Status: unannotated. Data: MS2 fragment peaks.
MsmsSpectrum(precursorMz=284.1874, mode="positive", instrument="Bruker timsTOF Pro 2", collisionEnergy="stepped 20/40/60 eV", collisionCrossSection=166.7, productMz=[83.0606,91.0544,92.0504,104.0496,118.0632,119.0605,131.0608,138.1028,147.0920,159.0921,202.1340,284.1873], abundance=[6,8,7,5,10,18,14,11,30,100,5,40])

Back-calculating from [M+H]+, 284.1874 - 1.0073 yields a neutral mass of 283.1801 Da.
We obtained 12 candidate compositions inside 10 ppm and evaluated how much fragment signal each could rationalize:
C16H21N5 +1.5 ppm, 92%
C13H22FN5O -2.5 ppm, 36%
C9H26N5O3P +9.9 ppm, 49%
On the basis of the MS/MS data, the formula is C16H21N5 (+1.5 ppm; 9 rings and double bonds).
The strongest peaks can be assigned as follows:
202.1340 C12H16N3+, loss of C4H6N2
159.0921 C10H11N2+, loss of C6H11N3
147.0920 C9H11N2+, loss of C7H11N3
138.1028 C7H12N3+, loss of C9H10N2
131.0608 C8H7N2+, loss of C8H15N3
119.0605 C7H7N2+, loss of C9H15N3
92.0504 C6H6N+, loss of C10H16N4
83.0606 C4H7N2+, loss of C12H15N3
The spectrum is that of [(1-ethyl-1H-1,3-benzodiazol-2-yl)methyl][2-(4-methyl-1H-pyrazol-1-yl)ethyl]amine, C16H21N5, SMILES CCn1c(CNCCn2cc(C)cn2)nc2ccccc21.
